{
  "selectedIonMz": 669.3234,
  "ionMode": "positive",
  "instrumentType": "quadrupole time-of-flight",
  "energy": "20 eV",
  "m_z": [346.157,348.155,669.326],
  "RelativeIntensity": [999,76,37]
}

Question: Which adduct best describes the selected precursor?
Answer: [2M+Na]+
Question: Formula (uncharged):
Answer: C16H25N3O2S
